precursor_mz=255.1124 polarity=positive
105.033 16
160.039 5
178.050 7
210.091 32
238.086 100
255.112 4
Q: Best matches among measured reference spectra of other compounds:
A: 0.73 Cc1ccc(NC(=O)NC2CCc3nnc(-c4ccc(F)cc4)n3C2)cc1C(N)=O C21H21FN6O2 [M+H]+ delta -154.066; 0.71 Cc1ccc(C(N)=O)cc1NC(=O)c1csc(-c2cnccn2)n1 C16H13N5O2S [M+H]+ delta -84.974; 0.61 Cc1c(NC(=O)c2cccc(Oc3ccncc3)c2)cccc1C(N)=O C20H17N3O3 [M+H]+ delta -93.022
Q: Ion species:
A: [M+H]+
Q: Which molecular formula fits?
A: C15H14N2O2
Q: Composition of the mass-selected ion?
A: C15H15N2O2+
Q: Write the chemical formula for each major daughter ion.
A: 238.086 C15H12NO2+; 210.091 C14H12NO+; 105.033 C7H5O+
Q: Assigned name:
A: Nepafenac
Q: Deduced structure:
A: C(C(N)=O)c1cccc(C(=O)c2ccccc2)c1N
Q: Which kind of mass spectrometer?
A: Orbitrap ID-X
Q: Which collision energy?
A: NCE 20
